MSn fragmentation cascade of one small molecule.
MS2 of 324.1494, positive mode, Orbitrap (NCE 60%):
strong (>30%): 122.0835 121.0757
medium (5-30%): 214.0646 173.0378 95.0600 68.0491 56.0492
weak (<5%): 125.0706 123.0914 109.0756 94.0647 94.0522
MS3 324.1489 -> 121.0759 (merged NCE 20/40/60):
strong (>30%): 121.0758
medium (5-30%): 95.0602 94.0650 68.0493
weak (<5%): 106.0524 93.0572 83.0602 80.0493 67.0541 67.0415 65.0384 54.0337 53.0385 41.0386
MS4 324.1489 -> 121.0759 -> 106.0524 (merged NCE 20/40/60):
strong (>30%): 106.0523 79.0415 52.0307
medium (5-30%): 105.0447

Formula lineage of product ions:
C14H22N5O2S+ -(C7H13N3O2S)-> C7H9N2+ -(CH3)-> C6H6N2+
adduct: [M+H]+
formula: C14H21N5O2S
smiles: Cc1cnn(CC2CN(S(=O)(=O)c3c(C)nn(C)c3C)C2)c1
